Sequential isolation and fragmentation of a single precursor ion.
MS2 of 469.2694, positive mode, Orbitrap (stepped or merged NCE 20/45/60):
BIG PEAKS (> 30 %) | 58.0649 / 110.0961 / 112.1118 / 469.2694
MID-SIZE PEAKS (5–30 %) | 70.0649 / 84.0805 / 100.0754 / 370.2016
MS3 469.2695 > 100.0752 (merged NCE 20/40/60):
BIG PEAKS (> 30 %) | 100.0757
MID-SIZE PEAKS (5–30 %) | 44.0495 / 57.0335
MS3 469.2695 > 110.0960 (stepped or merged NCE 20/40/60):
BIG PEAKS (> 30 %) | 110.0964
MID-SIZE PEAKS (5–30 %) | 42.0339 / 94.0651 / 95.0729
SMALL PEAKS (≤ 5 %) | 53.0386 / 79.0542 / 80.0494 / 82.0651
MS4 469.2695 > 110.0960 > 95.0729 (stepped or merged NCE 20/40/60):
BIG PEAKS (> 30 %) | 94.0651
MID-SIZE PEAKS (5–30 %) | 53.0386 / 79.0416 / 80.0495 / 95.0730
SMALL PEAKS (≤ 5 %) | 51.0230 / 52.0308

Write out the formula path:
C27H37N2O5+ -(C22H27NO4)-> C5H10NO+
C27H37N2O5+ -(C20H25NO5)-> C7H12N+ -(CH3)-> C6H9N+
Q: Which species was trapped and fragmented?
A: [M+H]+
Q: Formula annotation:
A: C27H36N2O5
Q: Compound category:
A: Benzoxazepines
Q: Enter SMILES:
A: CCC(=O)N1CCOc2c(cc(-c3ccc(OC)c(OC)c3)cc2OCC2CCCN(C)C2)C1
Q: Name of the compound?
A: I-CBP112
